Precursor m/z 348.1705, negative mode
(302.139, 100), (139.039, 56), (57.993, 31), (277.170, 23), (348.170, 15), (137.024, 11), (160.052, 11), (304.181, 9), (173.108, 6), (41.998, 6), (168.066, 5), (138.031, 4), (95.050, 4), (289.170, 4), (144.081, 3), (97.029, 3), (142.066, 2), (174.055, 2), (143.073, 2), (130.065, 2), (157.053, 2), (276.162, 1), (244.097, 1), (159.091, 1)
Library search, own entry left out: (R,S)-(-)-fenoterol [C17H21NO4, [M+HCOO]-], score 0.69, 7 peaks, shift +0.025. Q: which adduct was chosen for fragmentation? [M-H]-. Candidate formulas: C14H20FN9O (+0.8 ppm), C10H25F2N5O6 (+1.4 ppm), C21H23N3O2 (-3.6 ppm), C14H28F4NO2P (-4.6 ppm), C13H24FN5O5 (+4.7 ppm); 19 CHNOPSFCl formulas within 5 ppm. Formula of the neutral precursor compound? C21H23N3O2. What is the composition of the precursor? C21H22N3O2-. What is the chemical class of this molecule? Tryptamines and derivatives. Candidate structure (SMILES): Cc1[nH]c2ccccc2c1CCNCc1ccc(C=CC(=O)NO)cc1. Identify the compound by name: Panobinostat. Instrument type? Orbitrap ID-X. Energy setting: 30% (normalized).
